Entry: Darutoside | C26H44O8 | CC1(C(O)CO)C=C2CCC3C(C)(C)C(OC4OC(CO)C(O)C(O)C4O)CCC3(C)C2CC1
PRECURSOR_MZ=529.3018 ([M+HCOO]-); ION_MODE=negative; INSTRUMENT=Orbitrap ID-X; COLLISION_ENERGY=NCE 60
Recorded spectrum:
peak_mz = 44.998, int = 100.0, annotation = CHO2-
peak_mz = 71.013, int = 5.6, annotation = C3H3O2-
peak_mz = 101.024, int = 3.2
peak_mz = 85.029, int = 3.0, annotation = C4H5O2-
peak_mz = 59.013, int = 2.3, annotation = C2H3O2-
